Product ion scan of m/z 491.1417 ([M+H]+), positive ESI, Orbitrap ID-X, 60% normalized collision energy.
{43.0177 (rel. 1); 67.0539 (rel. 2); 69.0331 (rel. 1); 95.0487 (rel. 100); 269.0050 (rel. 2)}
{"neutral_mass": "490.1345", "candidate_formulas": "C22H26N4O5S2 (-0.1 ppm), C17H25Cl2FN10S (-0.2 ppm), C15H28Cl2N6O8 (-0.3 ppm), C19H24F6N2O4S (-3.4 ppm), C18H25ClF5N4O2P (+4.2 ppm); 223 CHNOPSFCl formulas within 5 ppm", "formula": "C22H26N4O5S2", "rdbe": "12", "smiles": "Cc1ccc(CNC(=O)C2CCN(S(=O)(=O)c3cc(-c4noc(C5CC5)n4)sc3C)CC2)o1"}
